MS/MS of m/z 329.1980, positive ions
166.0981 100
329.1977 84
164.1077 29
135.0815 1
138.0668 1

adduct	[M+H]+
candidate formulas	C13H27F3N4S (-0.4 ppm), C18H24N4O2 (+2.4 ppm), C13H25ClN8 (+5.0 ppm), C13H22F2N8 (-8.6 ppm); 30 CHNOPSFCl formulas within 10 ppm
formula	C18H24N4O2
groups	methoxy; urea; benzene ring; pyrazole
smiles	c1ccc(OC)c2c1CN(C(=O)Nc1c(C)nn(CC)c1C)CC2
instrument	Bruker timsTOF Pro 2
collision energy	20 eV
ccs	187.5
